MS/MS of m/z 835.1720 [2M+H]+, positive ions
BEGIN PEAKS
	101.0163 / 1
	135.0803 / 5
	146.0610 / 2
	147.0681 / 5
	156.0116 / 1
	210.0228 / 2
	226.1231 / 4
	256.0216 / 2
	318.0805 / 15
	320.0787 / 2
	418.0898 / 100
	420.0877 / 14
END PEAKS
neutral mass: 417.0817
formula: C19H19N3O4S2
fragments: 226.1231 C15H16NO+, 135.0803 C9H11O+
groups: amide, sulfonamide, benzene ring, thiazole
smiles: c1cc(S(=O)(=O)Nc2nccs2)ccc1NC(=O)C(C)Oc1cccc(C)c1
name: 2-(3-methylphenoxy)-N-{4-[(1,3-thiazol-2-yl)sulfamoyl]phenyl}propanamide
instrument: Bruker timsTOF Pro 2
collision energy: stepped 20/40/60 eV
ccs: 284.3
